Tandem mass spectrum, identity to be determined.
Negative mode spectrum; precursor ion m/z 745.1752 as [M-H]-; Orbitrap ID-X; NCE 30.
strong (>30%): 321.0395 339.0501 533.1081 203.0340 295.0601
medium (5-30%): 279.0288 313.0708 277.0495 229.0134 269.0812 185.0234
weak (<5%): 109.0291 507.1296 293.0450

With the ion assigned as [M-H]-, the free molecule has mass 745.1752 + 1.0073 = 746.1825.
926 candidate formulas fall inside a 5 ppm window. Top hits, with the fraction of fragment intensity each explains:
C36H24F6N8O4 0.0 ppm, 100%
C37H31N8O6PS 0.0 ppm, 100%
C40H28F2N4O9 +0.1 ppm, 100%
C38H34O16 -3.0 ppm, 99%
Coverage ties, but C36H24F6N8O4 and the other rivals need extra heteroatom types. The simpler C38H34O16 is right (-3.0 ppm; RDBE 22).
Breaking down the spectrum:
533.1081 C28H21O11-, loss of C10H12O5
339.0501 C18H11O7-, loss of C20H22O9
321.0395 C18H9O6-, loss of C20H24O10
313.0708 C17H13O6-, loss of C21H20O10
295.0601 C17H11O5-, loss of C21H22O11
279.0288 C16H7O5-, loss of C22H26O11
277.0495 C17H9O4-, loss of C21H24O12
229.0134 C12H5O5-, loss of C26H28O11
203.0340 C11H7O4-, loss of C27H26O12
Substructure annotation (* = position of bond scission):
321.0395 *C(=O)C=Cc1ccc(O)c2c1C(C(*)=O)C(c1ccc(O)c(O)c1)O2
203.0340 *C=CC(=O)OC(*)Cc1ccc(O)c(O)c1
Taken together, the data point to Dimethyl lithospermate B (C38H34O16; COC(=O)C(Cc1ccc(O)c(O)c1)OC(=O)C=Cc1ccc(O)c2c1C(C(=O)OC(Cc1ccc(O)c(O)c1)C(=O)OC)C(c1ccc(O)c(O)c1)O2).
Which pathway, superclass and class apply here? Shikimates and Phenylpropanoids / Lignans / Neolignans
Organisms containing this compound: Salvia przewalskii, Cynoglossum stylosum
